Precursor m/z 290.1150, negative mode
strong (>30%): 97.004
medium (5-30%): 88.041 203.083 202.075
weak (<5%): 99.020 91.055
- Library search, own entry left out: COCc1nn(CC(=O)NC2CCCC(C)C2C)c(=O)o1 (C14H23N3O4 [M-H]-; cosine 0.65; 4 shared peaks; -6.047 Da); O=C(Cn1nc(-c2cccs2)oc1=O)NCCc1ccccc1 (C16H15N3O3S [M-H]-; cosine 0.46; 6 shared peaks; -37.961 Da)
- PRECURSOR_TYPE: [M-H]-
- Write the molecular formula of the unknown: C14H17N3O4
- Precursor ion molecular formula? C14H16N3O4-
- Assign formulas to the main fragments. 97.004 C3HN2O2-
- Candidate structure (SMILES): COCc1nn(CC(=O)NCc2ccccc2C)c(=O)o1
- Which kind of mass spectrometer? Bruker timsTOF Pro 2
- Energy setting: 40 eV
- Collision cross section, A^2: 171.7
